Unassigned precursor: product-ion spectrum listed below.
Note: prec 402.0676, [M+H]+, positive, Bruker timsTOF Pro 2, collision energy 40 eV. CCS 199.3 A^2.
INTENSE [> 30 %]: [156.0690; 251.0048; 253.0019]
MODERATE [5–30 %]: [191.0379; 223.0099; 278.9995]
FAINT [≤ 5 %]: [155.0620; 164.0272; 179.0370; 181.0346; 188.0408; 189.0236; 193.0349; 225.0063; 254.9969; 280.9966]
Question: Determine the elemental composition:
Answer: C19H16ClN3O3S
Question: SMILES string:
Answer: COc1cccc(NC(=O)CSc2nccn(-c3cccc(Cl)c3)c2=O)c1
